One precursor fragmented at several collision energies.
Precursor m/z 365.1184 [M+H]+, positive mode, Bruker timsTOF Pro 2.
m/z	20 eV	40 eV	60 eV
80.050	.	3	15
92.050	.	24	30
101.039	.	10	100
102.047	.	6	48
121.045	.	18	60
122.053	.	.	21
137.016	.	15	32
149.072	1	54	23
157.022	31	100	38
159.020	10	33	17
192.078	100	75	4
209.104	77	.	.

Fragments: 209.104 C9H13N4O2+, 157.022 C8H7ClF+, 122.053 C8H7F+, 121.045 C8H6F+, 101.039 C8H5+
Formula: C17H18ClFN4O2
Smiles: CC(NC(=O)N1CCc2c(ncn(C)c2=O)C1)c1ccc(F)cc1Cl
